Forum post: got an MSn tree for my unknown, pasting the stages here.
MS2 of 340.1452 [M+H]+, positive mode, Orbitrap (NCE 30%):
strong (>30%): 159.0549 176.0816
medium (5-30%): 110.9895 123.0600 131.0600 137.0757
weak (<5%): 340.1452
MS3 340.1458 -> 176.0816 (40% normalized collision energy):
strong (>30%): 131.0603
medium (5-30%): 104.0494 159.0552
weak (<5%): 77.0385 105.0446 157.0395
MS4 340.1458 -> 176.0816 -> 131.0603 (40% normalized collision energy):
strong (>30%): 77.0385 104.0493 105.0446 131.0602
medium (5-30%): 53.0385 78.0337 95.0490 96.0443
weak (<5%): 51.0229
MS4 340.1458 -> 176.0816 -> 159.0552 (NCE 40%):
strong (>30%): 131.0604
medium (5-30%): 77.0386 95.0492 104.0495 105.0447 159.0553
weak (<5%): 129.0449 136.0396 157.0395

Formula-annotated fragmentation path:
C19H19FN3O2+ -(C10H9FO)-> C9H10N3O+ -(CH3NO)-> C8H7N2+
C19H19FN3O2+ -(C10H9FO)-> C9H10N3O+ -(H3N)-> C9H7N2O+
Question: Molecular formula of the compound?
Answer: C19H18FN3O2
Question: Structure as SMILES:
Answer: Cc1cc(CCC(=O)NCc2nccnc2-c2ccoc2)ccc1F
